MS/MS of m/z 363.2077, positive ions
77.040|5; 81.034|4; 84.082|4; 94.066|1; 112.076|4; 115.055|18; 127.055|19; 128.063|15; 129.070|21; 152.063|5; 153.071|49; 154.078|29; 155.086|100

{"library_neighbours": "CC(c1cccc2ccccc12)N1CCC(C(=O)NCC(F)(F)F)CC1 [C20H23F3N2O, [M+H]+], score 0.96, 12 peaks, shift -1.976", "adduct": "[M+H]+", "candidate_formulas": "C18H29F3N2S (+0.2 ppm), C23H26N2O2 (+2.7 ppm), C10H28F2N8O2S (-5.5 ppm), C12H26N8O5 (-6.1 ppm), C18H24F2N6 (-7.3 ppm); 41 CHNOPSFCl formulas within 10 ppm", "formula": "C23H26N2O2", "fragments": "155.086 C12H11+; 154.078 C12H10+; 153.071 C12H9+", "smiles": "c1ccc(C(C)N2CCC(C(=O)NCc3ccco3)CC2)c2ccccc12", "instrument": "Bruker timsTOF Pro 2", "collision_energy": "60 eV", "ccs": "190.2"}
